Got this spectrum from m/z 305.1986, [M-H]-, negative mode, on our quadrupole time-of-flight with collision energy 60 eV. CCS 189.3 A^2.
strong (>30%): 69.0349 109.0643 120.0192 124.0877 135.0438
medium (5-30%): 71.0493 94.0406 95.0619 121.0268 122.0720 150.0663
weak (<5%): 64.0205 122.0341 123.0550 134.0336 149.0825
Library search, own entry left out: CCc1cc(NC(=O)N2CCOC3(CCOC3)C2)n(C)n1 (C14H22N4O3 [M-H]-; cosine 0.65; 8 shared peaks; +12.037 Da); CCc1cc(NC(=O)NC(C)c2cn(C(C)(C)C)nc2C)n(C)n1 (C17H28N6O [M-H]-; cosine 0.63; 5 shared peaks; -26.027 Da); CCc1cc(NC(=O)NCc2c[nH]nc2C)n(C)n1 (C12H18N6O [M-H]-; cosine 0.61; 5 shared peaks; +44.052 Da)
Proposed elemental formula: C16H26N4O2
Elemental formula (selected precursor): C16H25N4O2-
Assigned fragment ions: 135.0438 C8H7O2-, 124.0877 C6H10N3-, 120.0192 C5H2N3O-, 109.0643 C7H9O-, 69.0349 C4H5O-
Structure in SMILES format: CCc1cc(NC(=O)N2CCC(OCC3CC3)CC2)n(C)n1
Putative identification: 4-(cyclopropylmethoxy)-N-(3-ethyl-1-methyl-1H-pyrazol-5-yl)piperidine-1-carboxamide
